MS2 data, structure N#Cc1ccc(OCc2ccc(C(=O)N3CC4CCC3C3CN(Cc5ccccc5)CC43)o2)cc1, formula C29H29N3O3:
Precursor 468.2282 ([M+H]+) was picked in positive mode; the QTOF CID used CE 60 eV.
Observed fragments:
m/z 91.055;100(C7H7+) 231.151;18(C14H19N2O+) 81.034;18(C5H5O+) 259.145;11(C15H19N2O2+) 350.200;9(C22H26N2O2+) 134.097;6(C9H12N+) 258.137;3(C15H18N2O2+) 136.113;3(C9H14N+)
Ion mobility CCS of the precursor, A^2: 207.2
